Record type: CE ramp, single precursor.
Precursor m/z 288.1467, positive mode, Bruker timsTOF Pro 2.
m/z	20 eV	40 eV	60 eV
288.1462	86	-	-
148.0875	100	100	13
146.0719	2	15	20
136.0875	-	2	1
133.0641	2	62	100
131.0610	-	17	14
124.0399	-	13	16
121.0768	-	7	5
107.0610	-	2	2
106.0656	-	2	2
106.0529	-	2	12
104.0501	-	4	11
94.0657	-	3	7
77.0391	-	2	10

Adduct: [M+H]+
Fragments: 148.0875 C8H10N3+; 146.0719 C8H8N3+; 131.0610 C8H7N2+; 124.0399 C6H6NO2+; 106.0529 C6H6N2+; 104.0501 C7H6N+
Formula: C14H17N5O2
Name: 6-[1-(5-ethyl-1,3-oxazole-4-carbonyl)pyrrolidin-2-yl]pyridazin-3-amine
Smiles: Nc1ccc(C2CCCN2C(=O)c2ncoc2CC)nn1
